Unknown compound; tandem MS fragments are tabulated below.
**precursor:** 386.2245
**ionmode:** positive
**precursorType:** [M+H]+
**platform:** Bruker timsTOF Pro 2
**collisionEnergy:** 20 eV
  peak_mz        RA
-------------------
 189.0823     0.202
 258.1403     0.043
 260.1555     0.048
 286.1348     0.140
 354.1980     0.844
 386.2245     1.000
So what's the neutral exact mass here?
385.2166
Major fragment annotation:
354.1980 C21H25FN3O+, 286.1348 C16H17FN3O+, 260.1555 C15H19FN3+, 258.1403 C15H17FN3+, 189.0823 C11H10FN2+
So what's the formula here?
C22H28FN3O2
Calculate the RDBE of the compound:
10
What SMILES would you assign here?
COCC1(CC(=O)N2Cc3cnn(-c4ccc(F)cc4)c3CC(C)(C)C2)CC1
